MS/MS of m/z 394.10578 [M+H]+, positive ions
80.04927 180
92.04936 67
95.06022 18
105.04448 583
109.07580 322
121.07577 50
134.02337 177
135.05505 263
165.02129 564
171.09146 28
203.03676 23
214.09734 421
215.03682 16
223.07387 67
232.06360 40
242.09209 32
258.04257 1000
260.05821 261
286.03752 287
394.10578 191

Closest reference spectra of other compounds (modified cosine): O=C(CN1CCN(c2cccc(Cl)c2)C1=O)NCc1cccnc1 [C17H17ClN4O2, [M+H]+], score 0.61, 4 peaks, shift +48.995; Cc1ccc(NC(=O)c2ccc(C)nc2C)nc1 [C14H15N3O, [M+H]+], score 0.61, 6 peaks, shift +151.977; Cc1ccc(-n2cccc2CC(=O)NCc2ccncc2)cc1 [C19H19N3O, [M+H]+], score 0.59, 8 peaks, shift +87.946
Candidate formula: C20H16ClN5O2
Fragment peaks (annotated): 258.04257 C13H9ClN3O+, 165.02129 C8H6ClN2+, 105.04448 C6H5N2+
Report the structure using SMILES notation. O=C(NCc1cccnc1)c1cccn1Cc1noc(-c2ccc(Cl)cc2)n1
Which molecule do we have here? 1-{[5-(4-CHLOROPHENYL)-1,2,4-OXADIAZOL-3-YL]METHYL}-N-[(PYRIDIN-3-YL)METHYL]-1H-PYRROLE-2-CARBOXAMIDE
Which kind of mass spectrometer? Orbitrap ID-X
Energy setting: 30% (normalized)
